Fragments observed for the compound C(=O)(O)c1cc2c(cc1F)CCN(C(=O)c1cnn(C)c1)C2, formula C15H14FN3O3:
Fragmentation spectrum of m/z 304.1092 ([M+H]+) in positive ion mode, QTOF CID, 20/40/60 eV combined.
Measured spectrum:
ABUNDANT, > 30 %: m/z 304.110; 109.041
LESS ABUNDANT, 5–30 %: m/z 286.099; 160.057
LOW ABUNDANCE, ≤ 5 %: m/z 222.057; 178.067; 135.061; 133.045; 115.055; 82.030
Ion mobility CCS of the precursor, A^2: 242.1
